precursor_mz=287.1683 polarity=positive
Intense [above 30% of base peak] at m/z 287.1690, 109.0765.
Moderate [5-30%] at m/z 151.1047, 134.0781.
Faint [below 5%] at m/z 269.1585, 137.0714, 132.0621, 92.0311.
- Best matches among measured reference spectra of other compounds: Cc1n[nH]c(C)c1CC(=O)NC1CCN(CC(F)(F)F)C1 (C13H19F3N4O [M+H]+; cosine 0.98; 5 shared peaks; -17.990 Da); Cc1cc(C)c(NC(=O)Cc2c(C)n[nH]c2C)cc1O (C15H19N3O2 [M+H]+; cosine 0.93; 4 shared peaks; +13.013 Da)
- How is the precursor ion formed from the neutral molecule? [M+H]+
- Formula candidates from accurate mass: C13H20F2N4O (+1.8 ppm), C16H19FN4 (+5.8 ppm), C13H23FN4S (-6.0 ppm); 11 CHNOPSFCl formulas within 10 ppm
- Neutral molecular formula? C13H20F2N4O
- Main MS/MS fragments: 151.1047 C6H13F2N2+, 134.0781 C6H10F2N+, 109.0765 C6H9N2+
- In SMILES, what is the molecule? Cc1n[nH]c(C)c1CC(=O)NC1CCN(CC(F)F)C1
- Instrument: Bruker timsTOF Pro 2
- Energy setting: 20/40/60 eV combined
- CCS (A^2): 166.6
